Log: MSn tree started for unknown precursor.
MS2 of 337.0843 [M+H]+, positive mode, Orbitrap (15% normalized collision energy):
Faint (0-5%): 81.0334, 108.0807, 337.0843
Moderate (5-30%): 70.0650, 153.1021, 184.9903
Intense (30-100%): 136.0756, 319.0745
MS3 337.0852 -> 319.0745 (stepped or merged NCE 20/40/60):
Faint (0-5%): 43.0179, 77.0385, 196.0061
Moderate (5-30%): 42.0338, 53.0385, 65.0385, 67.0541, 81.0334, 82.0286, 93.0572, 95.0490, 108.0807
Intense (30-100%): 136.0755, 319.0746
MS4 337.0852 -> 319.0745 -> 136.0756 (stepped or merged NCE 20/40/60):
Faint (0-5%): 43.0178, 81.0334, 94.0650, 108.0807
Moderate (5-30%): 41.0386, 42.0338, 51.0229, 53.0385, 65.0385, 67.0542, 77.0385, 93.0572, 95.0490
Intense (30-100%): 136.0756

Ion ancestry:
C15H17N2O5S+ -(H2O)-> C15H15N2O4S+ -(C7H5NO3S)-> C8H10NO+
Formula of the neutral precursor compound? C15H16N2O5S. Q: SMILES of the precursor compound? c1ccc(C(=O)O)c(S(=O)(=O)N2CCCC2c2cc(C)no2)c1.
